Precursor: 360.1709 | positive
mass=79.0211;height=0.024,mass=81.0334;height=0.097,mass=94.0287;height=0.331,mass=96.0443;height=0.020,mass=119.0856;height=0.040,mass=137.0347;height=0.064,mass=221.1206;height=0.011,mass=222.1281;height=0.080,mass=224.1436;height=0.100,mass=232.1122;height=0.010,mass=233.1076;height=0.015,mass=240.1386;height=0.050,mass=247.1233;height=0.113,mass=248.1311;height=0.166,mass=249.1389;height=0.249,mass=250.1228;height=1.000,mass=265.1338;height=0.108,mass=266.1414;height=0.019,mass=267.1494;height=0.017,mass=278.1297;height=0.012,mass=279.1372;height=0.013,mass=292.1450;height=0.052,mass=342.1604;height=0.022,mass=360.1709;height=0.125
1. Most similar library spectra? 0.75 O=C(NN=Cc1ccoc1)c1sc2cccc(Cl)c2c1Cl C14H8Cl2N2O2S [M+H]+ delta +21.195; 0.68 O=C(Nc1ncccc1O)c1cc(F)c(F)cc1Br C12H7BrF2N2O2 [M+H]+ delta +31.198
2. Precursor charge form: [M+H]+
3. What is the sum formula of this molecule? C22H21N3O2
4. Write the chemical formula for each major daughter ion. 250.1228 C17H16NO+; 249.1389 C17H17N2+; 94.0287 C5H4NO+
5. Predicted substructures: amide, aniline nitrogen, benzene ring, furan
6. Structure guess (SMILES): Cc1cc2c(cc1C)CN(c1cccc(C(=O)NN=Cc3ccco3)c1)C2
7. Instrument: Orbitrap ID-X
8. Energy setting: 30% (normalized)
